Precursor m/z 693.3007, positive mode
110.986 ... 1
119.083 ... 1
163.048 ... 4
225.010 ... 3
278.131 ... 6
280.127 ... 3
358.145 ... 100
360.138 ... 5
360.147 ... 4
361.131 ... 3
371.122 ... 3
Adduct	[2M+Na]+
Formula	C18H25NO3S
Precursor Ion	C36H50N2NaO6S2+
Fragments	358.145 C18H25NNaO3S+
Groups	amide, sulfone, benzene ring, pyrrolidine
Smiles	CCc1ccc(C(C)(C)C(=O)N2CC3CS(=O)(=O)CC3C2)cc1
Instrument	Bruker timsTOF Pro 2
Collision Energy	60 eV
Ccs	256.3
